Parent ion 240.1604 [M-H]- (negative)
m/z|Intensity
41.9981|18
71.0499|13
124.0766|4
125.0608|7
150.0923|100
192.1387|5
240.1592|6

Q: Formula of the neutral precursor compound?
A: C13H23NO3
Q: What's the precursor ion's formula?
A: C13H22NO3-
Q: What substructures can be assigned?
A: amide, alcohol
Q: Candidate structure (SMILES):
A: CC=CC=C(C)C(=O)NC(CO)C(C)(O)CC
Q: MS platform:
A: Orbitrap ID-X
Q: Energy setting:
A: NCE 30
